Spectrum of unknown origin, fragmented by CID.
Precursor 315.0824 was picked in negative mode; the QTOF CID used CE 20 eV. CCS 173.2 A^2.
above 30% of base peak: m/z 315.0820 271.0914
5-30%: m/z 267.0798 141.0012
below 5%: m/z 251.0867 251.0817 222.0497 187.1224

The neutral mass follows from [M-H]- as 315.0824 + 1.0073 = 316.0897 Da.
Elemental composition C13H17FN2O4S (+1.2 ppm, RDBE 6), picked from 65 formulas within 10 ppm.
Top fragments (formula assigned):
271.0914 C12H16FN2O2S-, loss of carbon dioxide (CO2)
267.0798 C12H15N2O3S-, loss of CHFO
141.0012 C6H5O2S-, loss of C7H11FN2O2
Pieces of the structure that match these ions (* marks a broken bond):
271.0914 *C(C)N1CCN(S(=O)(=O)c2ccccc2F)CC1
141.0012 *c1ccccc1S(*)(=O)=O
Hit: 2-[4-(2-fluorobenzenesulfonyl)piperazin-1-yl]propanoic acid, C13H17FN2O4S, CC(C(=O)O)N1CCN(S(=O)(=O)c2ccccc2F)CC1
A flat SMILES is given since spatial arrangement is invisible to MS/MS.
